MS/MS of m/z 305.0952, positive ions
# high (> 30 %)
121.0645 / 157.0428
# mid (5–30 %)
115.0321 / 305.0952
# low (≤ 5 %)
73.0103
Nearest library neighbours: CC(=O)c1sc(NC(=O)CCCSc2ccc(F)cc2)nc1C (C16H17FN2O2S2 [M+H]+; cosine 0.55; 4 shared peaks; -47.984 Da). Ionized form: [M+H]+. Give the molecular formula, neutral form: C15H16N2O3S. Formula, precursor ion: C15H17N2O3S+. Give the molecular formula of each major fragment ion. 157.0428 C6H9N2OS+; 121.0645 C8H9O+; 115.0321 C4H7N2S+. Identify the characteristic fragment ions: 121.0645 = methoxybenzyl. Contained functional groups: amide; ketone; methoxy; benzene ring; thiazole. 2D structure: COc1ccc(CC(=O)Nc2nc(C)c(C(C)=O)s2)cc1. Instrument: Orbitrap ID-X. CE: merged NCE 20/30/60.
